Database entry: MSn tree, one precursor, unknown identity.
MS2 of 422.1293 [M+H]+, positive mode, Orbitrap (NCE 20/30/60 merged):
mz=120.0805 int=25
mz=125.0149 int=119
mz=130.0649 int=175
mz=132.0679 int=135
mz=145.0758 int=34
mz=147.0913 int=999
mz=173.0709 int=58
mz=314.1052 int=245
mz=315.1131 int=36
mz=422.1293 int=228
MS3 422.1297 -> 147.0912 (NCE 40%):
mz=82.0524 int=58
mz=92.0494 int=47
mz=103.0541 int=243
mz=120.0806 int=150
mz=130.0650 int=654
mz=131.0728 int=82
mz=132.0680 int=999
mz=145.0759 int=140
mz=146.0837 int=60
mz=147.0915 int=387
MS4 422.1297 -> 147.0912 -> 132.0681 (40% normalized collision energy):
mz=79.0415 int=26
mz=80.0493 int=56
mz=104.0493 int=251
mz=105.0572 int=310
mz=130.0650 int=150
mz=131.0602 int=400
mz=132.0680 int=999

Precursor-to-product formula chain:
C20H25ClN3O3S+ -(C11H14ClNO3S)-> C9H11N2+ -(CH3)-> C8H8N2+
Anyone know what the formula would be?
C20H24ClN3O3S
In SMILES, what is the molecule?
CCCS(=O)(=O)N1CCCc2cc(NC(=O)NCc3ccc(Cl)cc3)ccc21
